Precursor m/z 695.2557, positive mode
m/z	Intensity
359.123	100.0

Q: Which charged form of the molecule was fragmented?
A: [2M+Na]+
Q: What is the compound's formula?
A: C17H16N6O2
Q: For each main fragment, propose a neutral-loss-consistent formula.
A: 359.123 C17H16N6NaO2+
Q: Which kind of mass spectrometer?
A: Bruker timsTOF Pro 2
Q: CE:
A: 40 eV
Q: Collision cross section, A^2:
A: 245.5
